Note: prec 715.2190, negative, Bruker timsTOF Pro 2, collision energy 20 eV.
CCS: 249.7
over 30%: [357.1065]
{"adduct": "[2M-H]-", "neutral_mass": "358.1129", "formula": "C19H16F2N2O3"}
